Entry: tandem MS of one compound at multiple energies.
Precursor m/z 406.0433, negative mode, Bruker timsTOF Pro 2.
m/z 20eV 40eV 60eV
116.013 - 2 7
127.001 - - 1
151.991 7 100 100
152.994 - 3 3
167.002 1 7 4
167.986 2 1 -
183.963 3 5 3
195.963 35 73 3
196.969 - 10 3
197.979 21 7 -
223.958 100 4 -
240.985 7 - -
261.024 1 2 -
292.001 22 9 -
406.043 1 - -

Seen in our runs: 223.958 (C9H3ClNO2S-) tops the low-energy scan, 151.991 (C7H3ClNO-) tops the high-energy scan.
{"adduct": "[M-H]-", "fragments": "223.958 C9H3ClNO2S-; 197.979 C8H5ClNOS-; 195.963 C8H3ClNOS-; 151.991 C7H3ClNO-", "formula": "C18H15ClFN3O3S", "smiles": "NC(=O)CCN(C(=O)CSc1nc2cc(Cl)ccc2o1)c1ccc(F)cc1"}
